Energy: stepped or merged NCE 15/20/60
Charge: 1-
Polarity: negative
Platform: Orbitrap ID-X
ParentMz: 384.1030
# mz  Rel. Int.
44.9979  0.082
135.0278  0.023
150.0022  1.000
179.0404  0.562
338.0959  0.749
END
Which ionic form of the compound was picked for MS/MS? [M+HCOO]-. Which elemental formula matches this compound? C18H17N3O2S. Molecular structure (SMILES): CCC(=O)Nc1ccc(SCc2nnc(-c3ccccc3)o2)cc1. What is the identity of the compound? N-(4-{[(5-PHENYL-1,3,4-OXADIAZOL-2-YL)METHYL]SULFANYL}PHENYL)PROPANAMIDE.
